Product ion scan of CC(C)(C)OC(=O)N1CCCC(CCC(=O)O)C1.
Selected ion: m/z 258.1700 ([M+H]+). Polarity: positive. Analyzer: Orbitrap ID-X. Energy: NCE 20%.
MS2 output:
[96.080, 3] [C6H10N+]; [140.107, 76] [C8H14NO+]; [158.117, 100] [C8H16NO2+]; [202.108, 9] [C9H16NO4+]
